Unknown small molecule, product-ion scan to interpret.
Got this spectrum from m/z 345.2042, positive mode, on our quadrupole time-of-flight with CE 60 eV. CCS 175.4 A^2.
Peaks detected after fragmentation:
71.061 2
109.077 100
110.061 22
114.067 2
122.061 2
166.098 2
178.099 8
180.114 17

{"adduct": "[M+H]+", "formula": "C17H24N6O2", "groups": "amide, phenol, aniline nitrogen, pyrrolidine, pyrazole, pyrimidine", "smiles": "Cc1c(CC(=O)N2CCC(c3cc(O)nc(N(C)C)n3)C2)cnn1C"}
